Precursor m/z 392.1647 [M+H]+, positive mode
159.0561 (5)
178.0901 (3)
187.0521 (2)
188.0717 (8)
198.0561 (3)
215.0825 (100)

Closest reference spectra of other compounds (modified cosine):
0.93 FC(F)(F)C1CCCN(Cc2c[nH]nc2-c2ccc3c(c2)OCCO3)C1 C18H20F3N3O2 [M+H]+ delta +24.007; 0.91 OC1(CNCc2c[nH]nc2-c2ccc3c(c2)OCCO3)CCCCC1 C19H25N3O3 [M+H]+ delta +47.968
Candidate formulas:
C18H23FN5O2P (+0.2 ppm), C19H25N3O4S (+2.2 ppm), C16H24ClF2N5O2 (-3.2 ppm); 105 CHNOPSFCl formulas within 10 ppm
Formula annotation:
C19H25N3O4S
What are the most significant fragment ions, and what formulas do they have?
215.0825 C12H11N2O2+; 159.0561 C9H7N2O+
What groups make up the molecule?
sulfone; tertiary amine; benzene ring; piperidine; pyrazole
Chemical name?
1-{[3-(2,3-dihydro-1,4-benzodioxin-6-yl)-1H-pyrazol-4-yl]methyl}-4-(ethanesulfonyl)piperidine
Putative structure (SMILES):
O1CCOc2cc(-c3n[nH]cc3CN3CCC(S(=O)(=O)CC)CC3)ccc21
Instrument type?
Bruker timsTOF Pro 2
Collision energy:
40 eV
CCS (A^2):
190.6
